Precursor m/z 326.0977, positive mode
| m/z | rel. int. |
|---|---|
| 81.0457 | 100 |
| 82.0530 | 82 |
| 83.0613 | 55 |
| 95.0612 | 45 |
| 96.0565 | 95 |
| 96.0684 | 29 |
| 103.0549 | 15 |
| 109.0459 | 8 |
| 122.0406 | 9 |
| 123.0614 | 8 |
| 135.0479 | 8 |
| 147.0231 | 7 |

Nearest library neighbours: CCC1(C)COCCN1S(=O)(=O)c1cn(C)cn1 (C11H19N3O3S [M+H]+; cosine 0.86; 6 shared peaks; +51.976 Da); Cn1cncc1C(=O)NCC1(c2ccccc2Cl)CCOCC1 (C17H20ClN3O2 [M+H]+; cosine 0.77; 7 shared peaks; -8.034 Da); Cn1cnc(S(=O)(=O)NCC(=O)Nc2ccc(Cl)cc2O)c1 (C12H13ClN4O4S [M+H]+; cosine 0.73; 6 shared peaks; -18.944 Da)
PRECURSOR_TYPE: [M+H]+
Determine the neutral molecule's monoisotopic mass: 325.0896
Based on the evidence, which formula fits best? C14H16FN3O3S
Annotated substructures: sulfonamide, benzene ring, morpholine, imidazole, aryl fluoride
Inferred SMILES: c1cc(F)cc(C2COCCN2S(=O)(=O)c2cn(C)cn2)c1
Known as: 3-(3-fluorophenyl)-4-[(1-methyl-1H-imidazol-4-yl)sulfonyl]morpholine
Which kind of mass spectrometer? Bruker timsTOF Pro 2
Collision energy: 60 eV
CCS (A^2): 167.2
